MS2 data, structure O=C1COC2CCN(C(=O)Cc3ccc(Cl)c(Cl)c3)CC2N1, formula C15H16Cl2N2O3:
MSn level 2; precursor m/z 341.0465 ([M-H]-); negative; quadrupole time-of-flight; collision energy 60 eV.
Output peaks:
72.009 / 11 "C2H2NO2-"
74.025 / 17 "C2H4NO2-"
93.047 / 4 "C5H5N2-"
95.062 / 14 "C5H7N2-"
96.047 / 2 "C5H6NO-"
97.078 / 14 "C5H9N2-"
113.003 / 3 "C8HO-"
113.048 / 3 "C5H7NO2-"
126.054 / 6 "C6H8NO2-"
127.087 / 3 "C6H11N2O-"
148.978 / 8 "C8H2ClO-"
151.054 / 2
153.067 / 16 "C7H9N2O2-"
155.082 / 100 "C7H11N2O2-"
184.956 / 65 "C8H3Cl2O-"
CCS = 179.7
